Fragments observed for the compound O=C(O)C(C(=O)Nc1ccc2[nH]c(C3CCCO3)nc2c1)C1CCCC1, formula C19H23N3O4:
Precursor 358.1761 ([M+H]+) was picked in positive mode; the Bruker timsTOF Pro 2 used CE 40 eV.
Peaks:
mz[147.0797] = 4 / mz[173.0955] = 4 / mz[174.1030] = 4 C10H12N3+ / mz[186.1033] = 20 C11H12N3+ / mz[204.1139] = 43 C11H14N3O+ / mz[230.0932] = 5 C12H12N3O2+ / mz[244.1454] = 6 C14H18N3O+ / mz[257.1531] = 3 / mz[284.1764] = 9 C17H22N3O+ / mz[296.1764] = 18 C18H22N3O+ / mz[314.1871] = 100 C18H24N3O2+
CCS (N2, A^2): 195.8
